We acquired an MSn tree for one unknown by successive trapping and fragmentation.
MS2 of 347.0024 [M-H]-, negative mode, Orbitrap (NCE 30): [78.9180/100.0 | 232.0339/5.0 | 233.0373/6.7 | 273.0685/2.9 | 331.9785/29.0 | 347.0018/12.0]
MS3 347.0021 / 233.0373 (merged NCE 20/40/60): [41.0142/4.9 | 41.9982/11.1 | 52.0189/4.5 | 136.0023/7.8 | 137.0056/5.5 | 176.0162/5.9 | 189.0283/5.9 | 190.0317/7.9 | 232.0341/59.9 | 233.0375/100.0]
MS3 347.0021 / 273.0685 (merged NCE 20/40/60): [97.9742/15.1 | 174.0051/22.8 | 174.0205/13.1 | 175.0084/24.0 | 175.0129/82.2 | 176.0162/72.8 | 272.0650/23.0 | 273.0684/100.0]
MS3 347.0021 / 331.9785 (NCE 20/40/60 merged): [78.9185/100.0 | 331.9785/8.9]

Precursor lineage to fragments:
C15H12BrN2O3-, minus CH7BrO gives C14H5N2O2-
C15H12BrN2O3-, minus CH3 gives C14H9BrN2O3-
- Write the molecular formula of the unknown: C15H13BrN2O3
- Give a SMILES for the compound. N#Cc1c(N=Cc2cc(Br)c(O)c(OC)c2)oc(C)c1C
